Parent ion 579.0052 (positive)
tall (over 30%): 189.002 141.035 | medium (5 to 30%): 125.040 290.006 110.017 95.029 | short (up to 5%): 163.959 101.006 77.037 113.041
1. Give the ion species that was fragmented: [2M+H]+
2. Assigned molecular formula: C9H8FN3O3S2
3. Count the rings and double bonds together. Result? 7
4. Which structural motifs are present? methoxy; sulfonamide; benzene ring; aryl fluoride
5. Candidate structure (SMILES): COc1ccc(S(=O)(=O)Nc2nncs2)c(F)c1
6. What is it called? 2-fluoro-4-methoxy-N-(1,3,4-thiadiazol-2-yl)benzene-1-sulfonamide
7. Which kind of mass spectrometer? Bruker timsTOF Pro 2
8. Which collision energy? 60 eV
9. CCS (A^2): 211.7
